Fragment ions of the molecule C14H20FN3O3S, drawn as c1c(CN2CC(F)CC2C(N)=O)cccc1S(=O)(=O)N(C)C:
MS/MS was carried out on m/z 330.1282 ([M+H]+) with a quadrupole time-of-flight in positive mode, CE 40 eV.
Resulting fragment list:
	91.0548 , 100 <C7H7+>
	127.0219 , 2
	150.0919 , 6
	155.0166 , 57 <C7H7O2S+>
	198.0588 , 26 <C9H12NO2S+>
	265.1015 , 3
	285.1073 , 8 <C13H18FN2O2S+>
